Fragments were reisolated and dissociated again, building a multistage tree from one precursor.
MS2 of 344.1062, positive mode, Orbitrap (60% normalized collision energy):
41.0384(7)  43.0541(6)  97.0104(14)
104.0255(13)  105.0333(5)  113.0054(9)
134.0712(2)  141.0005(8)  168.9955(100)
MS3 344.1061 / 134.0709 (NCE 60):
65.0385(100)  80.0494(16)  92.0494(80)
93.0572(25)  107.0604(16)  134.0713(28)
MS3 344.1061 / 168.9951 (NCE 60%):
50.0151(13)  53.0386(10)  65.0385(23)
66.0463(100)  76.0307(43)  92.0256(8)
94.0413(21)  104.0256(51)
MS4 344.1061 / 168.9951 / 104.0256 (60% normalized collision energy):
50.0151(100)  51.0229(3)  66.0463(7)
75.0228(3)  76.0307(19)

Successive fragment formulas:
C17H18N3O3S+, minus C10H10O3S gives C7H8N3+
C17H18N3O3S+, minus C10H13N3 gives C7H5O3S+, minus HO2S gives C7H4O+
ADDUCT	[M+H]+
FORMULA	C17H17N3O3S
SMILES	CCCS(=O)(=O)c1ccccc1C(=O)Nc1nc2ccccc2[nH]1
NAME	N-(1H-1,3-benzodiazol-2-yl)-2-(propane-1-sulfonyl)benzamide
